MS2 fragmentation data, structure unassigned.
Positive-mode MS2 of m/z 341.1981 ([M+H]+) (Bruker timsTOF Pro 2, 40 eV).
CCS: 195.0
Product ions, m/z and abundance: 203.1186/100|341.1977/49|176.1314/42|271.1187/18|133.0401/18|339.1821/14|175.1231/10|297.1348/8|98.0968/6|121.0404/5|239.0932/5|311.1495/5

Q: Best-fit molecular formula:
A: C19H24N4O2
Q: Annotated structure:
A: COc1ncc(C)cc1NC(=O)c1ccc(N2CCC(C)CC2)nc1
